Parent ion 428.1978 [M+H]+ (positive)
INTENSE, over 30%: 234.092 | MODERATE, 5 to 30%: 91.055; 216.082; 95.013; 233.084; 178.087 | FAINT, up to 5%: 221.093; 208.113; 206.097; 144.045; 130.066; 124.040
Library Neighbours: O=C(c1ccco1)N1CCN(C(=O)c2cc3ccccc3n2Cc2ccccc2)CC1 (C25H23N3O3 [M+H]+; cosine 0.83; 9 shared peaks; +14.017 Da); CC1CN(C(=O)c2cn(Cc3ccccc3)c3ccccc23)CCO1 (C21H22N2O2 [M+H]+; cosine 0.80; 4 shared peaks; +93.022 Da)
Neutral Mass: 427.1896
Candidate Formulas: C17H31ClF5NO3 (-1.7 ppm), C26H25N3O3 (+2.2 ppm), C16H23F2N9O3 (+3.1 ppm), C17H35Cl2N5OS (-8.0 ppm); 127 CHNOPSFCl formulas within 10 ppm
Formula: C26H25N3O3
Fragments: 234.092 C16H12NO+; 233.084 C16H11NO+; 216.082 C16H10N+; 95.013 C5H3O2+; 91.055 C7H7+
Diagnostic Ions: 91.055 = benzyl/tropylium
Rdbe: 16
Smiles: O=C(NC1CCN(C(=O)c2ccco2)CC1)c1cc2ccccc2n1Cc1ccccc1
Instrument: Bruker timsTOF Pro 2
Collision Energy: 40 eV
Ccs: 198.7
